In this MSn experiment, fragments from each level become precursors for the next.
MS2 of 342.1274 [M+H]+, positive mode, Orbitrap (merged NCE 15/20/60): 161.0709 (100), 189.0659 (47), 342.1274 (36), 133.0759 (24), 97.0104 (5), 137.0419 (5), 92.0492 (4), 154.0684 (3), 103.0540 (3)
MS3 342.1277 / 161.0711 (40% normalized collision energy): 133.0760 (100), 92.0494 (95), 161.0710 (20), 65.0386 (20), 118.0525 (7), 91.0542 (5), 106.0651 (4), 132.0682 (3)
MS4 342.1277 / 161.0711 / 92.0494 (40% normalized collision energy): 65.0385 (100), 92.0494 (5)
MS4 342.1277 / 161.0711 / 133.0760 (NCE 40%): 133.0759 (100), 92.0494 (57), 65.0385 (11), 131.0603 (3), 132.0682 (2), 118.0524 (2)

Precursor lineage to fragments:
C18H20N3O2S+, minus C9H11NOS gives C9H9N2O+, minus C3H3NO gives C6H6N+
C18H20N3O2S+, minus C9H11NOS gives C9H9N2O+, minus CO gives C8H9N2+
{"formula": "C18H19N3O2S", "smiles": "Cn1c(=O)n(CC(=O)N2CCCC2c2ccsc2)c2ccccc21"}
